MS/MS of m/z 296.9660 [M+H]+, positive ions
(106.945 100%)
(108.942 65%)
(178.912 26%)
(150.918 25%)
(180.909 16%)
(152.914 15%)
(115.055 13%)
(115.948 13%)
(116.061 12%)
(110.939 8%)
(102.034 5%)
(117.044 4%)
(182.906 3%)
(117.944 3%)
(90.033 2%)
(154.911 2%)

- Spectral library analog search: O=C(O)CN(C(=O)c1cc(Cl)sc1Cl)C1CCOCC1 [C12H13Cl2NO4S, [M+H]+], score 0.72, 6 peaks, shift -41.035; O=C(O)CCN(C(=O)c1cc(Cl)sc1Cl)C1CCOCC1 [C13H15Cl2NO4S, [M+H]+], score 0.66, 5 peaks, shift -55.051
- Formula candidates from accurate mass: C12H6Cl2N2OS (+3.2 ppm), C8H5ClO10 (+5.4 ppm), C7H6ClFN4O2S2 (-5.9 ppm), C6H7ClF2O7S (+6.1 ppm); 52 CHNOPSFCl formulas within 10 ppm
- Formula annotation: C12H6Cl2N2OS
- Formula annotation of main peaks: 178.912 C5HCl2OS+; 150.918 C4HCl2S+; 115.948 C4HClS+
- Please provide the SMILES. N#Cc1cccc(NC(=O)c2cc(Cl)sc2Cl)c1
- Putative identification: 2,5-dichloro-N-(3-cyanophenyl)thiophene-3-carboxamide
- Which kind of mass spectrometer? Bruker timsTOF Pro 2
- CE: 60 eV
- CCS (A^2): 165.9
